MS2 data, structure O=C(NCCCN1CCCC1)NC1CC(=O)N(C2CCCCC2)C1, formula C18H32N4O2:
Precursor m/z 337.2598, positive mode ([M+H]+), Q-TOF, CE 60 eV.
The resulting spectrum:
73.040=4 83.086=7 84.045=100
84.081=37 85.040=3 101.072=23
110.097=7 112.113=22 113.072=5
127.051=10 155.119=22 166.123=12
CCS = 181.5
